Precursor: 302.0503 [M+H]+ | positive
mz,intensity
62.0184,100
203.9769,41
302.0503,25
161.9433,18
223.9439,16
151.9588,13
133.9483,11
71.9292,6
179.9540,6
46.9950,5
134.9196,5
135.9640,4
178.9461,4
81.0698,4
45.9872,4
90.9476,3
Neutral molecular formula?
C11H16BrN3O2
Instrument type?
Orbitrap ID-X
Which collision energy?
NCE 30
